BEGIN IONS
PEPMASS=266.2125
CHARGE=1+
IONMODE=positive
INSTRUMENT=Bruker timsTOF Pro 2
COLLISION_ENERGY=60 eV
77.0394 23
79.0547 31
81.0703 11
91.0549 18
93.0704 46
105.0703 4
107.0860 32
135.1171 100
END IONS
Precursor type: [M+H]+
Neutral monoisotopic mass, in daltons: 265.2042
Q: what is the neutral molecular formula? C16H27NO2
What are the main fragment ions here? 135.1171 C10H15+, 107.0860 C8H11+, 93.0704 C7H9+, 81.0703 C6H9+, 79.0547 C6H7+
Going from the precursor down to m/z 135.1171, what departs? C6H13NO2
SMILES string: CCC(COC)NC(=O)C12CC3CC(CC(C3)C1)C2
